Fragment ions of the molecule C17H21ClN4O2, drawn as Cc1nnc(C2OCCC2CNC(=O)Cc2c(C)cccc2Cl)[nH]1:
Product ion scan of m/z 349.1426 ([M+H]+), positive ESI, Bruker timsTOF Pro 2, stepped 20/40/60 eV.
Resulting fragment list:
77.0391: 2 = C6H5+ / 78.0357: 3 = C5H4N+ / 95.0608: 4 / 96.0568: 3 = C4H6N3+ / 103.0547: 5 = C8H7+ / 124.0873: 3 = C6H10N3+ / 136.0874: 38 = C7H10N3+ / 138.1028: 4 = C7H12N3+ / 139.0313: 41 = C8H8Cl+ / 148.0873: 7 = C8H10N3+ / 154.0980: 37 = C7H12N3O+ / 166.0981: 36 = C8H12N3O+ / 183.1245: 9 = C8H15N4O+ / 331.1329: 2 = C17H20ClN4O+ / 349.1432: 100 = C17H22ClN4O2+
Ion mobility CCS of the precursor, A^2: 179.2
